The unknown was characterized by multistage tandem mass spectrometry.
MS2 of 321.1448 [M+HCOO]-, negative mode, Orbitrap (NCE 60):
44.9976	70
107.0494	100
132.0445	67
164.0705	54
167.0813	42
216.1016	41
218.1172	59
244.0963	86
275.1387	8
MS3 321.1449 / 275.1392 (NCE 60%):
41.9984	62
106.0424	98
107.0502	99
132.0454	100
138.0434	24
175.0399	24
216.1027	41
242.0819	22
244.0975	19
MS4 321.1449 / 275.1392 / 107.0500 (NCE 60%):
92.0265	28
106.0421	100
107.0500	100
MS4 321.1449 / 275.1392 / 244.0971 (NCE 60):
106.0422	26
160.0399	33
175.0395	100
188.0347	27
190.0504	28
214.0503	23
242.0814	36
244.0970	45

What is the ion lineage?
C16H21N2O5-, minus CH2O2 gives C15H19N2O3-, minus C8H12N2O2 gives C7H7O-
C16H21N2O5-, minus CH2O2 gives C15H19N2O3-, minus CH5N gives C14H14NO3-
- Which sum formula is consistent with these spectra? C15H20N2O3
- Enter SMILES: CNC(=O)C1CCCCN1C(=O)c1ccc(C)c(O)c1
- Name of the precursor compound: 1-(3-hydroxy-4-methylbenzoyl)-N-methylpiperidine-2-carboxamide
